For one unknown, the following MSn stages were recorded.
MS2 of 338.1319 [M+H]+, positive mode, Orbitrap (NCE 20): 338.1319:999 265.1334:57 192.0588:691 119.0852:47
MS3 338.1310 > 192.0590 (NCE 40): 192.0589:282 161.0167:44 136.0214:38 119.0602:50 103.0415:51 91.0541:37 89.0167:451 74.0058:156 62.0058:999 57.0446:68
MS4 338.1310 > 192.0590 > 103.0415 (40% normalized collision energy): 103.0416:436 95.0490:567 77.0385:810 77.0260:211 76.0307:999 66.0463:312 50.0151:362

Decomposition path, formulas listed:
C19H20N3OS+ -(C10H10O)-> C9H10N3S+
{"formula": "C19H19N3OS", "smiles": "CCC(C(=O)N(C)c1nnc(-c2ccccc2)s1)c1ccccc1"}
